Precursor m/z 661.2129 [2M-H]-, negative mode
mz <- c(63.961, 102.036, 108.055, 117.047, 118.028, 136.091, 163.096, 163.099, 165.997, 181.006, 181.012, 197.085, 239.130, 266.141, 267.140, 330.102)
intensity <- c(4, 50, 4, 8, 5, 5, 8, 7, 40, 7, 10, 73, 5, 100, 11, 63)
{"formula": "C15H17N5O2S", "precursor_ion": "C30H33N10O4S2-", "smiles": "O=S(=O)(c1ccccc1C#N)N1CCCC(c2n[nH]c(C)n2)C1", "instrument": "Bruker timsTOF Pro 2", "collision_energy": "60 eV", "ccs": "232.9"}
